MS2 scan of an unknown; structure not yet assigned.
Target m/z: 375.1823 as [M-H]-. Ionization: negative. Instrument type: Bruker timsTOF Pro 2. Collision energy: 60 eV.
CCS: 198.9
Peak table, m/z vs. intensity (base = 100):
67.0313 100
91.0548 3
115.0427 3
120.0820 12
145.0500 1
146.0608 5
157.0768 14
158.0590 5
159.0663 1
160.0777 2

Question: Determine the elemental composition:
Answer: C22H24N4O2
Question: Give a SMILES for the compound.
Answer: Cc1cccc(C)c1NC(=O)CN(C)C(=O)c1ccc(Cn2cccn2)cc1
